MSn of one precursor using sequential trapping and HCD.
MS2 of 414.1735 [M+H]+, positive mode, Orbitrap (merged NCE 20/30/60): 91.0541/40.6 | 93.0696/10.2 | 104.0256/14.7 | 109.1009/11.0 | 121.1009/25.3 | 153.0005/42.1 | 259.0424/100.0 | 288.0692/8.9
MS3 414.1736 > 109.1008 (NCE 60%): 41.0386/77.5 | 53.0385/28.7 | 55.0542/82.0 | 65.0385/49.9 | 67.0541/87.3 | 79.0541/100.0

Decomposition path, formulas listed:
C23H28NO4S+ -(C15H15NO4S)-> C8H13+
What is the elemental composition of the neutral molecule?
C23H27NO4S
Give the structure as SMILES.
CC1(CNC(=O)c2cccc(S(=O)(=O)Cc3ccccc3)c2)CCOC1C1CC1
